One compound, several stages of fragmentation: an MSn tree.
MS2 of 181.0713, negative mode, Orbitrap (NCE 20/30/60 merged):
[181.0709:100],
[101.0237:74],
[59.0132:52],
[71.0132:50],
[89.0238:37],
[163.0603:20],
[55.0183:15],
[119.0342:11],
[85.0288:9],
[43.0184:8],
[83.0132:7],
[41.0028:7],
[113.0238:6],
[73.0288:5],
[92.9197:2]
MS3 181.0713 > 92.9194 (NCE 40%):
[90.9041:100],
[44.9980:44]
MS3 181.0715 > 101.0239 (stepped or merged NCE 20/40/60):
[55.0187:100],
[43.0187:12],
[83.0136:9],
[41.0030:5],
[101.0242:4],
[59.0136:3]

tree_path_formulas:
C6H13O6- -(C2H8O3)-> C4H5O3-
ADDUCT: [M-H]-
FORMULA: C6H14O6
NP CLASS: Carbohydrates > Saccharides
SMILES: OCC(O)C(O)C(O)C(O)CO
NAME: Allitol
REPORTED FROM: Theonella swinhoei, Aronia melanocarpa, Schefflera bodinieri and 87 more
